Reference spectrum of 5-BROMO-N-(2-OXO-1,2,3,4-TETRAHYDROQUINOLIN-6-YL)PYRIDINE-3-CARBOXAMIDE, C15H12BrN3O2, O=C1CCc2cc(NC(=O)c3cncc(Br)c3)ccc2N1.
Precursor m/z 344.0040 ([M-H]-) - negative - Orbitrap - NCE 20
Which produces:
[78.9183, 0.02] (Br-),[187.0504, 0.19],[344.0030, 1.00] (C15H11BrN3O2-)
